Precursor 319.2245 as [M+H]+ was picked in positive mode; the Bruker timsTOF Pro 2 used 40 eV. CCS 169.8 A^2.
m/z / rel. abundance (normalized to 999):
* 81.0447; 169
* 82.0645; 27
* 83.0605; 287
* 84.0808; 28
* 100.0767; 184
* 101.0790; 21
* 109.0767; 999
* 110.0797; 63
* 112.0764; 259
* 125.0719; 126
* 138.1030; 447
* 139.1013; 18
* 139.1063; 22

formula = C16H26N6O
name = [(1-ethyl-1H-pyrazol-4-yl)methyl]({[(2S,3S)-4-methyl-3-(1-methyl-1H-imidazol-5-yl)morpholin-2-yl]methyl})amine
smiles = CCn1cc(CNCC2OCCN(C)C2c2cncn2C)cn1
